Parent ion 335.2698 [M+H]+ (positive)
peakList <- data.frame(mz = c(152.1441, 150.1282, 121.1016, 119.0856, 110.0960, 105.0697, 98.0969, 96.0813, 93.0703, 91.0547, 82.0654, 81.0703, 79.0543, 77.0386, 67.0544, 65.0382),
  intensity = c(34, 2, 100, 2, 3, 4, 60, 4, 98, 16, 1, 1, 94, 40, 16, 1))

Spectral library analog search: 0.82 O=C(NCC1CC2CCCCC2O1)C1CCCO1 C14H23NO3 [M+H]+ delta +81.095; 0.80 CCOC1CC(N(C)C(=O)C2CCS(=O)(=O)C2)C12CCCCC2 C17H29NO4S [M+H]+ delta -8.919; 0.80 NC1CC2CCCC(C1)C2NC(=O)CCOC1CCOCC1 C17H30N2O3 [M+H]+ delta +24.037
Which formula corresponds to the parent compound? C20H34N2O2
To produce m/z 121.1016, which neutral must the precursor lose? C11H22N2O2
Functional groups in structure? amide; alcohol; tertiary amine; piperidine
Give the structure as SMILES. O=C(NCC1CCN(CC2CC2)CC1)C1CC2CC(O)CC(C2)C1
Record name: N-{[1-(cyclopropylmethyl)piperidin-4-yl]methyl}-7-hydroxybicyclo[3.3.1]nonane-3-carboxamide
Instrument: Bruker timsTOF Pro 2
Energy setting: 60 eV
CCS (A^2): 187.6
